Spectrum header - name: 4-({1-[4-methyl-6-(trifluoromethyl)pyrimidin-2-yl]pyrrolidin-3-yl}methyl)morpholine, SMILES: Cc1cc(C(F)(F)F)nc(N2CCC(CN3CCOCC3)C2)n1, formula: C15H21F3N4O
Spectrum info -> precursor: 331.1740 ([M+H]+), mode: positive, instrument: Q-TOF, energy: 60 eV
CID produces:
Product m/z;int;Ion
100.0760;88;C5H10NO+
141.0265;13;
143.0421;34;
161.0325;72;C6H4F3N2+
170.0528;32;C7H6F2N3+
190.0593;100;C7H7F3N3+
196.0681;16;C9H8F2N3+
216.0747;71;C9H9F3N3+
Collision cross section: 167.7
